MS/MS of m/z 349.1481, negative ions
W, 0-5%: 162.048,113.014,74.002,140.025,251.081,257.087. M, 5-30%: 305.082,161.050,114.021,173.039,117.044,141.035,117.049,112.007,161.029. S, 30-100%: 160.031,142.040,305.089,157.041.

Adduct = [M-H]-
Candidate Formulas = C8H22F3N8O2P (-0.5 ppm), C20H19FN4O (+3.1 ppm), C14H26F4O3S (+4.3 ppm), C16H25ClF2N2O2 (-5.4 ppm), C14H24ClFN4O3 (+9.4 ppm); 61 CHNOPSFCl formulas within 10 ppm
Formula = C20H19FN4O
Precursor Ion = C20H18FN4O-
Smiles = CC(Nc1ncnc2c(F)cccc12)c1ccc(N2CCCC2=O)cc1
Instrument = Bruker timsTOF Pro 2
Collision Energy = 60 eV
Ccs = 194.0
